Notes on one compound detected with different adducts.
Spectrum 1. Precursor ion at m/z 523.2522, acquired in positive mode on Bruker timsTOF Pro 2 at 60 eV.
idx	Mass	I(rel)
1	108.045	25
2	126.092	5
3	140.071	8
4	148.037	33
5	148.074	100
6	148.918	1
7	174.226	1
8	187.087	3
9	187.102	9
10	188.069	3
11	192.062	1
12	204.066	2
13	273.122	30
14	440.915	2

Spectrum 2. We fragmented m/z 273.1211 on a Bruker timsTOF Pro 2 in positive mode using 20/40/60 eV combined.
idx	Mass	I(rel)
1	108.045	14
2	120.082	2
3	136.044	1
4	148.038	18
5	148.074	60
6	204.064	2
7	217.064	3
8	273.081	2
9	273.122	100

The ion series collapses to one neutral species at 250.1315 from 523.2522 as [2M+Na]+; 250.1319 from 273.1211 as [M+Na]+.
{"formula": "C13H18N2O3", "fragments": "from the [M+Na]+ precursor, 148.074 C7H11NNaO+; 148.038 C6H7NNaO2+; 108.045 C6H6NO+", "smiles": "CC(CN(C(=O)c1cccn1C)C1CC1)C(=O)O"}
